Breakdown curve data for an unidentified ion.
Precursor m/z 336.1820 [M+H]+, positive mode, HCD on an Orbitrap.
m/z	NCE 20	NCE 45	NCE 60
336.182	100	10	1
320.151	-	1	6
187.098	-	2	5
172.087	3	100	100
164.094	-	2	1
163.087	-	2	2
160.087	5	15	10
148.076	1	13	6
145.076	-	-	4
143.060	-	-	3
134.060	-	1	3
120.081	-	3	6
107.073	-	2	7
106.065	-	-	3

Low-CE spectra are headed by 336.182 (C19H22N5O+); high-CE spectra are headed by 172.087 (C10H10N3+).
{"fragments": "172.087 C10H10N3+; 160.087 C9H10N3+; 148.076 C9H10NO+", "formula": "C19H21N5O", "smiles": "c1ncccc1-c1cc(CNC(=O)c2cccc(N(C)C)c2)n(C)n1"}
